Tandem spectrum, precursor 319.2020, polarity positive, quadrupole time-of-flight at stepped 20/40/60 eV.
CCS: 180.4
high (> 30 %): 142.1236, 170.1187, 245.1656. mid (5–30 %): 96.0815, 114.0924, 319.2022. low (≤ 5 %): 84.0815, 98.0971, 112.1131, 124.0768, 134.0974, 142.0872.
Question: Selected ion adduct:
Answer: [M+H]+
Question: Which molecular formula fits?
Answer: C18H26N2O3
Question: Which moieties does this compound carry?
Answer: ester, amide, tertiary amine, benzene ring, pyrrolidine
Question: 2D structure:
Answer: CCOC(=O)C1(C)CCCN1CC(=O)Nc1cc(C)cc(C)c1
